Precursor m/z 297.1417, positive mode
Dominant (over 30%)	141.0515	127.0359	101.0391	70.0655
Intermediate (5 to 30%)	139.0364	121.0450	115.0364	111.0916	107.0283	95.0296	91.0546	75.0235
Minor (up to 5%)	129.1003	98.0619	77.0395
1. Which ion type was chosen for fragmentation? [M+H]+
2. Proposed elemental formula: C15H18F2N2O2
3. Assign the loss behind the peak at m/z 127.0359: C8H14N2O2
4. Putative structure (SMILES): CN1CCC(N(C)C(=O)CCc2ccc(F)c(F)c2)C1=O
5. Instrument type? Bruker timsTOF Pro 2
6. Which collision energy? 60 eV
7. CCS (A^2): 160.8
